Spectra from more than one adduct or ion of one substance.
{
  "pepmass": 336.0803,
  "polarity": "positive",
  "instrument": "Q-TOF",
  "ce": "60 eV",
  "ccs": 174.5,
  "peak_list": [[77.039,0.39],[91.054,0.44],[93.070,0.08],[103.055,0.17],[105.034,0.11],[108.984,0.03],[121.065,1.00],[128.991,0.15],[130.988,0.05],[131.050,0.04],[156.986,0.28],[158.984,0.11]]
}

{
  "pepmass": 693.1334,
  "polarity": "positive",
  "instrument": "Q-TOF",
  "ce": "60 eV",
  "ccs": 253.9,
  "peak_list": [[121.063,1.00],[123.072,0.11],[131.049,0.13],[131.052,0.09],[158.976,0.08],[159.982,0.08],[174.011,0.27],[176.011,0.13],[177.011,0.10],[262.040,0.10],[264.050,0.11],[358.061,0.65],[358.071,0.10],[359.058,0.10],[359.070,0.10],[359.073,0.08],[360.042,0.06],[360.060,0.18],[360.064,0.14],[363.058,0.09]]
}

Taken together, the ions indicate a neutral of 335.0730 from 336.0803 as [M+H]+, 335.0721 from 693.1334 as [2M+Na]+.
1. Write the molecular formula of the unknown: C17H15ClFNO3
2. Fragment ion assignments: from the [2M+Na]+ precursor, 174.011 C7H6ClFNO+, 131.049 C9H7O+
3. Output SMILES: COC(=O)CC(NC(=O)c1cc(Cl)ccc1F)c1ccccc1
4. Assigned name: methyl 3-[(5-chloro-2-fluorophenyl)formamido]-3-phenylpropanoate
